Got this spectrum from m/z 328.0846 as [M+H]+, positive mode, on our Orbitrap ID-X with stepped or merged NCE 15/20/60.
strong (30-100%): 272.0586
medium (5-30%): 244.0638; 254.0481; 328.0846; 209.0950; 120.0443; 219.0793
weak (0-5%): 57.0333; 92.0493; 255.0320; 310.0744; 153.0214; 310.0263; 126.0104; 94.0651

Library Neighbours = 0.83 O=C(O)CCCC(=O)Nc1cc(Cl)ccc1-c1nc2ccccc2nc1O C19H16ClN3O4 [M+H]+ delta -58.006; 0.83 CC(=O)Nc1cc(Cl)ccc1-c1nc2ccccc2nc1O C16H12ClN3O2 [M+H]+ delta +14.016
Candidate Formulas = C9H15ClF5N3O2 (+0.1 ppm), C16H14N3O3P (+0.1 ppm), C17H14ClN3O2 (-0.4 ppm), C10H19ClF4NO2P (-1.5 ppm); 32 CHNOPSFCl formulas within 5 ppm
Formula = C17H14ClN3O2
Fragments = 272.0586 C14H11ClN3O+; 254.0481 C14H9ClN3+; 244.0638 C13H11ClN3+; 120.0443 C7H6NO+; 57.0333 C3H5O+
Smiles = O=C(CC)Nc1ccccc1-c1nc2cc(Cl)ccc2[nH]c1=O
